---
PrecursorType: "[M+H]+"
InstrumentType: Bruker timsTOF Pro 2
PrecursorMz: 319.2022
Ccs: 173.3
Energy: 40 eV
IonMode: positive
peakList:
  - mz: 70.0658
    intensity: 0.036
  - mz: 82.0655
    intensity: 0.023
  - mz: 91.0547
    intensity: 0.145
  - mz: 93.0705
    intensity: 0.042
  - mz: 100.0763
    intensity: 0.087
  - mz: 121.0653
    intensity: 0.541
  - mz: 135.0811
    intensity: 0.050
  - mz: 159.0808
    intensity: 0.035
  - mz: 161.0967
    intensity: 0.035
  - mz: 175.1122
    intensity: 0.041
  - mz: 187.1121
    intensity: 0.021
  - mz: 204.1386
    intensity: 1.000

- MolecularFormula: C18H26N2O3
- Groups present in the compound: amide; methoxy; tertiary amine; benzene ring; morpholine; pyrrolidine
- Predicted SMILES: COc1ccccc1CC1CCCN1CC(=O)N1CCOCC1
- Compound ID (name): 2-{2-[(2-methoxyphenyl)methyl]pyrrolidin-1-yl}-1-(morpholin-4-yl)ethan-1-one
